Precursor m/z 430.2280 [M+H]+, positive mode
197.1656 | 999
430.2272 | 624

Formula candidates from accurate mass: C22H31N5O2S (+2.0 ppm), C20H41Cl2NO2S (-6.5 ppm), C19H27N9O3 (-6.9 ppm), C22H34F2NO3P (-8.7 ppm); 91 CHNOPSFCl formulas within 10 ppm
Candidate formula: C22H31N5O2S
Annotated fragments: 197.1656 C11H21N2O+
What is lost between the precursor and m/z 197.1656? C11H11N3OS
Propose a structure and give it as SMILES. C(C)(C)C(=O)NCC1CCCN(Cc2nnc(C(=O)Nc3ccc(CC)cc3)s2)C1
Which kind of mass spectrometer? Bruker timsTOF Pro 2
Collision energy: 20 eV
Collision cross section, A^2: 217.2
